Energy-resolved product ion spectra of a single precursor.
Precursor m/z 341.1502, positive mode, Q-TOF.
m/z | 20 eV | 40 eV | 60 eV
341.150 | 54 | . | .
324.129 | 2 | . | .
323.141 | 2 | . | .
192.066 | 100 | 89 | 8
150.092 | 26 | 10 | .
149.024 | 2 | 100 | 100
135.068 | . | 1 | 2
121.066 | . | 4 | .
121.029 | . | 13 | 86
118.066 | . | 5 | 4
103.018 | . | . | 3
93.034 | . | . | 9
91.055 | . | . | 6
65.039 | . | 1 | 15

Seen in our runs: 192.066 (C10H10NO3+) tops the low-energy scan, 149.024 (C8H5O3+) tops the high-energy scan.
{"adduct": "[M+H]+", "fragments": "192.066 C10H10NO3+, 150.092 C9H12NO+, 149.024 C8H5O3+, 121.029 C7H5O2+, 65.039 C5H5+", "formula": "C19H20N2O4", "smiles": "COc1ccccc1C1CNCCN1C(=O)c1cccc(C(=O)O)c1"}
